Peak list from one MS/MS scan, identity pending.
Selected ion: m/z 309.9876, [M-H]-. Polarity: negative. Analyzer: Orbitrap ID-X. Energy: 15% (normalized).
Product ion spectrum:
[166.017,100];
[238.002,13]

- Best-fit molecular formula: C11H6ClN3O6
- Which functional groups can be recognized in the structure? carboxylic acid; amide; nitrile; benzene ring; aryl chloride
- Name: Lodoxamide
- Canonical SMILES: N#Cc1cc(NC(=O)C(=O)O)c(Cl)c(NC(=O)C(=O)O)c1
